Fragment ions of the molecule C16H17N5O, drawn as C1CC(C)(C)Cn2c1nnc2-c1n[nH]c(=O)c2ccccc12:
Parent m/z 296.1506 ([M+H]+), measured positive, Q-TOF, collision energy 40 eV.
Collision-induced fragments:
"M/Z","rel. int.","Ion"
"172.052","12",""
"198.067","37",""
"227.081","75","C11H9N5O+"
"240.089","49","C12H10N5O+"
"254.104","27","C13H12N5O+"
"296.151","100","C16H18N5O+"
